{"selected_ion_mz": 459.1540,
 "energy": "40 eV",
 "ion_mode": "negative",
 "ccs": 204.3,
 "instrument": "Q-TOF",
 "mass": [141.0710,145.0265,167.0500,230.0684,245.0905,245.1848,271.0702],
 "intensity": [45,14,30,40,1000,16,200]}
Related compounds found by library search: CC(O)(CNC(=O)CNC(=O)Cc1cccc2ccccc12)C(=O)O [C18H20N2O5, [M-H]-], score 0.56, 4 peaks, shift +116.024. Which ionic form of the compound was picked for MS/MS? [M+HCOO]-. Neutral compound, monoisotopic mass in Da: 414.1555. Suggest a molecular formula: C23H21F3N2O2. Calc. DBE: 13. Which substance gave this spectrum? 2-[2-(naphthalen-1-yl)acetamido]-N-{1-[3-(trifluoromethyl)phenyl]ethyl}acetamide. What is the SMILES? CC(NC(=O)CNC(=O)Cc1cccc2ccccc12)c1cccc(C(F)(F)F)c1.
